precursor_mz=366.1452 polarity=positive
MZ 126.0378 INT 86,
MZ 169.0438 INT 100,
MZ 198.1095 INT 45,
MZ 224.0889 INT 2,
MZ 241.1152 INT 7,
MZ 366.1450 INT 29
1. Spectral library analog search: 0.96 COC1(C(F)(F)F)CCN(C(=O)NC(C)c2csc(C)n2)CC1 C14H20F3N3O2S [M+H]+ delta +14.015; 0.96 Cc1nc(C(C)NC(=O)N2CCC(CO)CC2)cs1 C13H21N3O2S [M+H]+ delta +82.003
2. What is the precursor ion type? [M+H]+
3. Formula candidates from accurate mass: C10H23ClF3N7S (+0.8 ppm), C13H19N9O2S (-0.9 ppm), C18H21F2N3OS (+1.6 ppm), C15H22ClF6N (+9.4 ppm); 87 CHNOPSFCl formulas within 10 ppm
4. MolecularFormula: C18H21F2N3OS
5. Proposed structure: Cc1nc(C(C)NC(=O)N2CCCC(c3ccc(F)c(F)c3)C2)cs1
6. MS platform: Bruker timsTOF Pro 2
7. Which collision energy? 20 eV
8. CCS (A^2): 178.5
